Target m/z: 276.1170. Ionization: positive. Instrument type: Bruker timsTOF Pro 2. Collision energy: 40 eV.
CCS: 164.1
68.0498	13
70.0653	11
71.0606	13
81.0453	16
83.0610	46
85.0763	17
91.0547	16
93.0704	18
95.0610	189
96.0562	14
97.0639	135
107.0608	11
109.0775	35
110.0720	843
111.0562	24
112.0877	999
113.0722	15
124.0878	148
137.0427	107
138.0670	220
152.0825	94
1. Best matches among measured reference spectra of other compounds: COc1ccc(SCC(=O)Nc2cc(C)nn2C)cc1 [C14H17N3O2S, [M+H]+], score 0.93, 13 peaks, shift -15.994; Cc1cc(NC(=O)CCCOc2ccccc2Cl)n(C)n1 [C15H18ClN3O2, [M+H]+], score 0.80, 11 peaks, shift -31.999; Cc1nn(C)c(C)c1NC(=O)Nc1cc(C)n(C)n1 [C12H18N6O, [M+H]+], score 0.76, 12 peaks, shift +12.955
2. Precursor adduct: [M+H]+
3. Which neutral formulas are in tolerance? C14H17N3OS (+1.8 ppm), C6H16ClF2N7O (+8.8 ppm), C14H14FN3O2 (+9.9 ppm); 26 CHNOPSFCl formulas within 10 ppm
4. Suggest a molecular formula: C14H17N3OS
5. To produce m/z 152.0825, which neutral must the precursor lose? C7H8S
6. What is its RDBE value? 8
7. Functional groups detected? amide, thioether, benzene ring, pyrazole
8. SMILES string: Cc1cc(NC(=O)CSc2ccccc2C)n(C)n1
9. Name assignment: N-(1,3-dimethyl-1H-pyrazol-5-yl)-2-[(2-methylphenyl)sulfanyl]acetamide
